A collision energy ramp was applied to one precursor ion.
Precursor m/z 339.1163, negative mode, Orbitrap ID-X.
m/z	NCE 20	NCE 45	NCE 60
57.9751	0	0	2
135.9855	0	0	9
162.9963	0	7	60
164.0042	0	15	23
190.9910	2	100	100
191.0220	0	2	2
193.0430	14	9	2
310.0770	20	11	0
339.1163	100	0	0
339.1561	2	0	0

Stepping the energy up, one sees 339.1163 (C19H19N2O2S-) lose its lead to 190.9910 (C8H3N2O2S-).
Ion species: [M-H]-
Which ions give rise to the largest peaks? 310.0770 C17H14N2O2S-; 193.0430 C9H9N2OS-; 190.9910 C8H3N2O2S-; 164.0042 C7H4N2OS-; 162.9963 C7H3N2OS-
What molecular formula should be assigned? C19H20N2O2S
Assigned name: N-(6-Ethoxy-benzothiazol-2-yl)-2-phenyl-butyramide
Give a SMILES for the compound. CCOc1ccc2nc(NC(=O)C(CC)c3ccccc3)sc2c1
